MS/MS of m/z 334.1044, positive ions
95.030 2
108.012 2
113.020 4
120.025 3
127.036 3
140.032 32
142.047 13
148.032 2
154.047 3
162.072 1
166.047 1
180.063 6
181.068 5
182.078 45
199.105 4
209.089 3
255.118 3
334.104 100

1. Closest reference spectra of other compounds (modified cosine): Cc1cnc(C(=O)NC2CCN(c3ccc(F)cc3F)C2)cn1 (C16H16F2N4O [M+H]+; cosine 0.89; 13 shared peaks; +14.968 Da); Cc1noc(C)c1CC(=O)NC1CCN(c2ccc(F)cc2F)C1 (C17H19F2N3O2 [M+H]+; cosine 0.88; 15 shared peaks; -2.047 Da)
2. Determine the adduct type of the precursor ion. [M+H]+
3. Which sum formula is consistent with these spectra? C13H17F2N3O3S
4. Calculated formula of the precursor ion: C13H18F2N3O3S+
5. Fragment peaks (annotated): 182.078 C10H10F2N+, 142.047 C7H6F2N+, 140.032 C7H4F2N+
6. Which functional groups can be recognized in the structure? amide, aniline nitrogen, sulfonamide, benzene ring, pyrrolidine, aryl fluoride
7. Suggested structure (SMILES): CS(=O)(=O)NCC(=O)NC1CCN(c2ccc(F)cc2F)C1
8. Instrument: Bruker timsTOF Pro 2
9. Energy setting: 20/40/60 eV combined
